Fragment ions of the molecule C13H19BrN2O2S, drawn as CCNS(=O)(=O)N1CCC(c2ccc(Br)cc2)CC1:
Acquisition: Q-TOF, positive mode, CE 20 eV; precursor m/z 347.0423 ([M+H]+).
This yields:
peak(347.0429, 999)
peak(238.0233, 566)
peak(301.9847, 346)
peak(247.9386, 159)
peak(240.0395, 78)
peak(191.0857, 39)
peak(218.9117, 34)
peak(168.9658, 26)
peak(182.9807, 24)
peak(137.0392, 23)
Collision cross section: 175.1
